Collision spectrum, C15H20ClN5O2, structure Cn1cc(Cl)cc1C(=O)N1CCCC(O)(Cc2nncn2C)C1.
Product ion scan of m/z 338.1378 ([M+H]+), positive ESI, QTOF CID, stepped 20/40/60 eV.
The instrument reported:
s, above 30% of base peak at m/z 142.006	223.119	338.138.
m, 5-30% at m/z 78.034	87.000	96.081	98.072	114.011	179.130	205.109	320.128.
w, below 5% at m/z 84.056	150.103.
Ion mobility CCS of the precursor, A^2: 178.2
